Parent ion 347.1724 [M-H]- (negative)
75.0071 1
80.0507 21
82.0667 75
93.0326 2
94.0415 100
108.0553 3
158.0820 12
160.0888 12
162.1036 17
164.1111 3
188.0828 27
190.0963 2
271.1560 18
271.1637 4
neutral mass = 348.1798
formula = C17H24N4O4
fragments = 188.0828 C10H10N3O-, 94.0415 C4H4N3-, 82.0667 C5H8N-
name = 2-(methoxymethyl)-1-[1-(pyrazin-2-yl)piperidine-4-carbonyl]pyrrolidine-2-carboxylic acid
smiles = COCC1(C(=O)O)CCCN1C(=O)C1CCN(c2cnccn2)CC1
instrument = Bruker timsTOF Pro 2
collision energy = 40 eV
ccs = 185.2
